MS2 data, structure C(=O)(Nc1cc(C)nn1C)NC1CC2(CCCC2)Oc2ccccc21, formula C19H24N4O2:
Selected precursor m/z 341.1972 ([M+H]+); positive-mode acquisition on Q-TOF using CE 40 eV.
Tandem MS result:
MAJOR (> 30 %): 112.0873,138.0665
MODERATE (5–30 %): 95.0609,97.0639,107.0495,145.0653,187.1120
MINOR (≤ 5 %): 119.0495
CCS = 184.6
